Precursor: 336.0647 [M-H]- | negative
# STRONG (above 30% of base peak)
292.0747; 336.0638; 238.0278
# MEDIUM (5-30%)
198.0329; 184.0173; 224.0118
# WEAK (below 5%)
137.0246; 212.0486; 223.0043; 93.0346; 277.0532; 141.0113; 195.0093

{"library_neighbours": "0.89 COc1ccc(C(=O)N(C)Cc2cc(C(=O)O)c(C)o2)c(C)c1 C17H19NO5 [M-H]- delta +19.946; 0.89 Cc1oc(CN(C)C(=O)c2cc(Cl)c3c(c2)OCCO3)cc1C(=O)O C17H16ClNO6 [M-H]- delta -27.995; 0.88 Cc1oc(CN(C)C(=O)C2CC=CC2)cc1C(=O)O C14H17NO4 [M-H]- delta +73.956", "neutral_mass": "337.0717", "candidate_formulas": "C16H16ClNO5 (+0.8 ppm), C11H19ClF3NO3S (-1.9 ppm), C9H12F5N3O5 (+6.7 ppm), C10H14ClF2N7S (+9.4 ppm); 93 CHNOPSFCl formulas within 10 ppm", "formula": "C16H16ClNO5", "precursor_ion": "C16H15ClNO5-", "smiles": "COc1cc(C(=O)N(C)Cc2cc(C(=O)O)c(C)o2)ccc1Cl", "name": "5-{[1-(4-chloro-3-methoxyphenyl)-N-methylformamido]methyl}-2-methylfuran-3-carboxylic acid", "instrument": "Bruker timsTOF Pro 2", "collision_energy": "20 eV", "ccs": "192.1"}
